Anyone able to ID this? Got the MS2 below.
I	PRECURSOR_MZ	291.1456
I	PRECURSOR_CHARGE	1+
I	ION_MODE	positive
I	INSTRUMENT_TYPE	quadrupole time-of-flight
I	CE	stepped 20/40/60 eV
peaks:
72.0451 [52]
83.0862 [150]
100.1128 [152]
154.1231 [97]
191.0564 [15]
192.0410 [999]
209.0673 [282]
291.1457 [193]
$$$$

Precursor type [M+H]+; M(neutral) = 291.1456 - 1.0073 = 290.1383 Da.
10 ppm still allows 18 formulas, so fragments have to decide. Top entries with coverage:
C14H18N4O3 +1.5 ppm, 100%
C12H23N2O4P -4.2 ppm, 100%
C9H19ClN8O +4.4 ppm, 100%
C13H23ClN2O3 -4.8 ppm, 100%
Parsimony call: C14H18N4O3 (+1.5 ppm, RDBE 8) beats C12H23N2O4P, which covers the fragments equally but needs more heteroatom kinds.
Given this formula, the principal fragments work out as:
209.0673 C8H9N4O3+, loss of C6H10
192.0410 C8H6N3O3+, loss of C6H13N
154.1231 C9H16NO+, loss of C5H3N3O2
100.1128 C6H14N+, loss of C8H5N3O3
83.0862 C6H11+, loss of C8H8N4O3
Substructure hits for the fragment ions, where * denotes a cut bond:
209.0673 *NC(=O)CCn1cc(C#N)c(=O)[nH]c1=O
192.0410 *C(=O)CCn1cc(C#N)c(=O)[nH]c1=O
154.1231 *CCC(=O)NC1CCCCC1
100.1128 *NC1CCCCC1
Correct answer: N#Cc1cn(CCC(=O)NC2CCCCC2)c(=O)[nH]c1=O with formula C14H18N4O3
